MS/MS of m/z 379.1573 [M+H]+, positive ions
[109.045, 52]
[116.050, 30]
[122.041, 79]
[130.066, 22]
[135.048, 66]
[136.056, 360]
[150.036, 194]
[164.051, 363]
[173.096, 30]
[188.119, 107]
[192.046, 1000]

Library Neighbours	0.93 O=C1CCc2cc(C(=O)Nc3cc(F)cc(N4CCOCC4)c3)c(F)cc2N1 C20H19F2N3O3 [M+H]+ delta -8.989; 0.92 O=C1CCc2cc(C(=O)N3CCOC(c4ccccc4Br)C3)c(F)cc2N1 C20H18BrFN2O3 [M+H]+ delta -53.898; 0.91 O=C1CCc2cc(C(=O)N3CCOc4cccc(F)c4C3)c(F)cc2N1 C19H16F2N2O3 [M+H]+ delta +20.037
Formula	C21H19FN4O2
Diagnostic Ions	109.045 = fluorobenzyl
Groups	amide; lactam; benzene ring; pyrazole; aryl fluoride
Smiles	Cc1ccccc1-c1cc(NC(=O)c2cc3c(cc2F)NC(=O)CC3)n(C)n1
Name	7-fluoro-N-[1-methyl-3-(2-methylphenyl)-1H-pyrazol-5-yl]-2-oxo-1,2,3,4-tetrahydroquinoline-6-carboxamide
Instrument	Bruker timsTOF Pro 2
Collision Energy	60 eV
Ccs	199.7
